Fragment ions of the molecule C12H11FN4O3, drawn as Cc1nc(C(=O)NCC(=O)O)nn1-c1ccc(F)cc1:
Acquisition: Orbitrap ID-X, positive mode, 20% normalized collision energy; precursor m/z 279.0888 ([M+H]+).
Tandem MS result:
**over 30%** 222.067, 233.083 [C11H10FN4O+], 279.089 [C12H12FN4O3+]
**up to 5%** 261.078 [C12H10FN4O2+]
